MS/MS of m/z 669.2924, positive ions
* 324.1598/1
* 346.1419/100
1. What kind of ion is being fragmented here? [2M+Na]+
2. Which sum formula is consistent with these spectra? C20H21NO3
3. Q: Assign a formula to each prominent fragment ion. 346.1419 C20H21NNaO3+
4. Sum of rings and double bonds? 11
5. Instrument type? Bruker timsTOF Pro 2
6. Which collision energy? 40 eV
7. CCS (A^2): 252.5
